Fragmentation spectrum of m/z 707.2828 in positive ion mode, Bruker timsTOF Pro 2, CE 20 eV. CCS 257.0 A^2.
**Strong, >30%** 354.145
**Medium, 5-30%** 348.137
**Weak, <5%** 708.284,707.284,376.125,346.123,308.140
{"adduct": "[2M+H]+", "formula": "C19H19N3O4", "smiles": "O=C(Nc1cccc(C(=O)N2CCCCC2C(=O)O)c1)c1cccnc1"}
